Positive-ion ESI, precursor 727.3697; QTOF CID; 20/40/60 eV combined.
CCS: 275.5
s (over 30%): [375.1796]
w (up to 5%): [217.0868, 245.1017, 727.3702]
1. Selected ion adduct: [2M+Na]+
2. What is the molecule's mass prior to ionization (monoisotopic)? 352.1899
3. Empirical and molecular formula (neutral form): C20H24N4O2
4. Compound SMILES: C1CC1N(C(=O)c1cn(C2CCOC2)nn1)C1CCCc2ccccc21
